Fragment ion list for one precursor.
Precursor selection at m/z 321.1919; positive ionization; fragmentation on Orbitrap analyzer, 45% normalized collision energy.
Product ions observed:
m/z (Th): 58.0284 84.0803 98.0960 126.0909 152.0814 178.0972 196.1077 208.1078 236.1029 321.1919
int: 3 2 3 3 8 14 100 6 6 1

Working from [M+H]+: M = 321.1919 - 1.0073 = 320.1846 Da.
Note: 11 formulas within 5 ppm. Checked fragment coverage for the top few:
C16H24N4O3 -0.7 ppm, 100%
C10H25N8O2P +2.5 ppm, 86%
C9H21FN10O2 +4.1 ppm, 86%
best_formula=C16H24N4O3 ppm_error=-0.7 rdbe=7
Consistent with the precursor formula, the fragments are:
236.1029 C11H14N3O3+, loss of C5H11N
208.1078 C10H14N3O2+, loss of C6H11NO
196.1077 C9H14N3O2+, loss of C7H11NO
178.0972 C9H12N3O+, loss of C7H13NO2
152.0814 C7H10N3O+, loss of C9H15NO2
Putative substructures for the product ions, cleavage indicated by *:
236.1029 *C(=O)Cn1c(N2CCOCC2)nc(C)cc1=O
208.1078 *Cn1c(N2CCOCC2)nc(C)cc1=O
196.1077 *n1c(N2CCOCC2)nc(C)cc1=O
Structure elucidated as c1(N2CCOCC2)nc(C)cc(=O)n1CC(=O)NC1CCCC1; its formula is C16H24N4O3.
